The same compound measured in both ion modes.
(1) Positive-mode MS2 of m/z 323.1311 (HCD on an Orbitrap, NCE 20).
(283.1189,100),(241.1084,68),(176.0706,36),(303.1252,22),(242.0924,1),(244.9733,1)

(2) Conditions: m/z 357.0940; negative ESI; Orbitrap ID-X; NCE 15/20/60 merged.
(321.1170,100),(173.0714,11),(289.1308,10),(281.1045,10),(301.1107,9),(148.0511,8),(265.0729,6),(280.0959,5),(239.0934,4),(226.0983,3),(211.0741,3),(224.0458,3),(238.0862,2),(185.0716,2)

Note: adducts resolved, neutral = 322.1238 from 323.1311 as [M+H]+, 322.1246 from 357.0940 as [M+Cl]-.
Which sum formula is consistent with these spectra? C15H16F2N4O2. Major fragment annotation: from the [M+H]+ precursor, 303.1252 C15H16FN4O2+; 283.1189 C15H15N4O2+; 241.1084 C13H13N4O+; 176.0706 C10H10NO2+. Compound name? N-[5-(difluoromethyl)-1-methyl-1H-pyrazol-4-yl]-3-acetamido-4-methylbenzamide. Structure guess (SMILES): O=C(C)Nc1cc(C(=O)Nc2cnn(C)c2C(F)F)ccc1C.
